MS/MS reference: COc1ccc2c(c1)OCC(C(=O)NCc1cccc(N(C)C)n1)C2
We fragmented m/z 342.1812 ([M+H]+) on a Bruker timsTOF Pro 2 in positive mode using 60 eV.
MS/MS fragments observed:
77.0389 36 (C6H5+); 79.0544 33 (C6H7+); 94.0654 100 (C6H8N+); 103.0547 47 (C8H7+); 105.0703 42 (C8H9+); 106.0653 76 (C7H8N+); 109.0650 15 (C7H9O+); 120.0686 26 (C7H8N2+); 135.0807 49 (C9H11O+); 135.0922 54 (C8H11N2+); 137.0599 77 (C8H9O2+); 163.0764 18 (C10H11O2+)
